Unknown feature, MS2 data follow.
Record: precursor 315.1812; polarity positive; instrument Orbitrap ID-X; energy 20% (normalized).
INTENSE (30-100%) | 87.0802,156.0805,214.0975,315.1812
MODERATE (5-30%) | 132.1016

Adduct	[M+H]+
Formula	C17H22N4O2
Smiles	N1(C(=O)C(C)(C)COC)CCc2c(nnn2-c2ccccc2)C1
